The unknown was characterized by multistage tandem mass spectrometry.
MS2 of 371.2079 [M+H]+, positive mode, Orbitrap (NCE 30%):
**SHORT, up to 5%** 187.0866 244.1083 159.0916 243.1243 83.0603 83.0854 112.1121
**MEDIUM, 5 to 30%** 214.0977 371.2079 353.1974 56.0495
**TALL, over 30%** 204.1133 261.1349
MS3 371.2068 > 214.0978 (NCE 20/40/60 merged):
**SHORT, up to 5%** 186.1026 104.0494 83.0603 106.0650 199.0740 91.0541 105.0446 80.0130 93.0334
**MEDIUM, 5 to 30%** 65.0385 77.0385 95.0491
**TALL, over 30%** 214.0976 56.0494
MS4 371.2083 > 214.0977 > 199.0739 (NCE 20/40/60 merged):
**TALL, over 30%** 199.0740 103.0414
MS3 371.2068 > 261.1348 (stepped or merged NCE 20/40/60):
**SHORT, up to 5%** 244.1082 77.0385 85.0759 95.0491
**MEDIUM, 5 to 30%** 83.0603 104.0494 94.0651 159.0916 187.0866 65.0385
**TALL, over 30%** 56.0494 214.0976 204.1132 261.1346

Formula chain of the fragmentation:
C20H27N4O3+ -(C8H15NO2)-> C12H12N3O+ -(CH3)-> C11H9N3O+
C20H27N4O3+ -(C7H10O)-> C13H17N4O2+
- Deduce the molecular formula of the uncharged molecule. C20H26N4O3
- Which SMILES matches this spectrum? Cc1c(NC(=O)CNC(=O)C2CCCCC2)c(=O)n(-c2ccccc2)n1C
